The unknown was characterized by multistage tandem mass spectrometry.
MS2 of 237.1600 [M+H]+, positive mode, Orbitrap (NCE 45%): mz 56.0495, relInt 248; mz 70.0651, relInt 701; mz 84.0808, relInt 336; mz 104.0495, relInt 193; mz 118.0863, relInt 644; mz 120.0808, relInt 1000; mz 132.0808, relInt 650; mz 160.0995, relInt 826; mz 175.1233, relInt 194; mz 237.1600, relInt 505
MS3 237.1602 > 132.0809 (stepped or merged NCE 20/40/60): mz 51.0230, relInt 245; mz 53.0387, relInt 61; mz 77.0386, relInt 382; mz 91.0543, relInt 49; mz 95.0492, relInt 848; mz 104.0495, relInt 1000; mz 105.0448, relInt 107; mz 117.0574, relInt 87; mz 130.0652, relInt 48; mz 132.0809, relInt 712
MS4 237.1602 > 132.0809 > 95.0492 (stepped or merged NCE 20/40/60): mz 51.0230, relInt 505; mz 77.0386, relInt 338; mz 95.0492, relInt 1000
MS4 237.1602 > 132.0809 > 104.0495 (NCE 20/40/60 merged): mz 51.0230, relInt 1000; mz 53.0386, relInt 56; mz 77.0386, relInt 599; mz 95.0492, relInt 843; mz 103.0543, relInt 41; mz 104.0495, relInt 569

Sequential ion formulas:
C13H21N2O2+ -(C4H11NO2)-> C9H10N+ -(C2H4)-> C7H6N+
Formula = C13H20N2O2
Class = Organoheterocyclic compounds > Diazinanes > Piperazines
Smiles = OCC(O)CN1CCN(c2ccccc2)CC1
